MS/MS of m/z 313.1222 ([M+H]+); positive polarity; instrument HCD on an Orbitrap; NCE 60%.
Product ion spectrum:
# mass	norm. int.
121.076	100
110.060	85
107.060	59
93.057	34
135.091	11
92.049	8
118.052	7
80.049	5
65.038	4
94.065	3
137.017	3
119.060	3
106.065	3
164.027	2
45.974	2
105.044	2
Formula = C15H16N6S
Smiles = c1ccc(-n2nnnc2SCCNCc2ccccn2)cc1
